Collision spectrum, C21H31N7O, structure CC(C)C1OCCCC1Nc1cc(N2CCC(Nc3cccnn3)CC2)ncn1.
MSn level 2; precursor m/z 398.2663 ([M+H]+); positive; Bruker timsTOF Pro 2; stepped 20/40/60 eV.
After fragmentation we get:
| m/z | rel. int. | Ion |
| ---: | ---: | ---: |
| 71.0493 | 31 | C4H7O+ |
| 123.0667 | 249 | C5H7N4+ |
| 127.1121 | 67 | C8H15O+ |
| 149.0822 | 37 | C7H9N4+ |
| 177.1139 | 213 | C9H13N4+ |
| 249.1711 | 125 | C13H21N4O+ |
| 272.1620 | 90 | C13H18N7+ |
| 303.2182 | 199 | C17H27N4O+ |
| 398.2668 | 999 | C21H32N7O+ |
CCS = 200.2
